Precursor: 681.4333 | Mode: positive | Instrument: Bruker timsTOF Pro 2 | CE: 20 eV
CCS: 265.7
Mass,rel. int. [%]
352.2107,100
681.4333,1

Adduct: [2M+Na]+
Formula: C18H27N5O
Precursor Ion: C36H54N10NaO2+
Fragments: 352.2107 C18H27N5NaO+
Rdbe: 8
